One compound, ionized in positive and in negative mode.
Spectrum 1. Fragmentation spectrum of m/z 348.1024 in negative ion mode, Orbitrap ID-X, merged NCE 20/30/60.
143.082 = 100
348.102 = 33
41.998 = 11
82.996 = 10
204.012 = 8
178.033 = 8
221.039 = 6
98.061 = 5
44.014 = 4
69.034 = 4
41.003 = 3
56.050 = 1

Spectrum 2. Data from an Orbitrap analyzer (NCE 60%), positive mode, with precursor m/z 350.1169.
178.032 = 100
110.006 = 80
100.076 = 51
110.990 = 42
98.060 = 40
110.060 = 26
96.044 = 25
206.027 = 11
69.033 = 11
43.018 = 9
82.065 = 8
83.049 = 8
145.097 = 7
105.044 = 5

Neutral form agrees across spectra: 349.1097 from 348.1024 as [M-H]-, 349.1096 from 350.1169 as [M+H]+.
{"formula": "C16H19N3O4S", "fragments": "from the [M-H]- precursor, 204.012 C10H6NO2S-; 178.033 C9H8NOS-; 143.082 C6H11N2O2-; 82.996 C4H3S-; 41.998 CNO-", "smiles": "O=C(Cc1nc(-c2cccs2)oc1C)N1CCC(O)(C(N)=O)CC1"}
